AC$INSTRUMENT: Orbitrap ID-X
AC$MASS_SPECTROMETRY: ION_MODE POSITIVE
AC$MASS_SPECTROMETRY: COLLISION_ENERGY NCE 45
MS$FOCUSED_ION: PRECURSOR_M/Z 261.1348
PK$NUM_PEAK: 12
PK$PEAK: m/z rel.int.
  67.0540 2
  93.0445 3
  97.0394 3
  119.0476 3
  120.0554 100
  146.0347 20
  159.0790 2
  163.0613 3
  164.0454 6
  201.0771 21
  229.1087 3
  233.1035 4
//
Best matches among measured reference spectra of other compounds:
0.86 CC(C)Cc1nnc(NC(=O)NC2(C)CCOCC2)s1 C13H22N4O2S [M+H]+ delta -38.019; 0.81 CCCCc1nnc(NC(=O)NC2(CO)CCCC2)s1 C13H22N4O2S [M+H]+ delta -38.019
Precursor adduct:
[M+H]+
Assigned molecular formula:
C13H16N4O2
NEUTRAL_LOSSES:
C2H4 (ethylene) to 233.1035; CH4O (methanol) to 229.1087
Predicted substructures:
amide; methoxy; imidazole
Which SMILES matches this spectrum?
COC1(CNC(=O)c2cnc3cccnn23)CCC1
